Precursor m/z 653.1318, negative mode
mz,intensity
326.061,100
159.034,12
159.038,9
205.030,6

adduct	[2M-H]-
formula	C13H14FN3O4S
instrument	Bruker timsTOF Pro 2
collision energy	20/40/60 eV combined
ccs	223.1
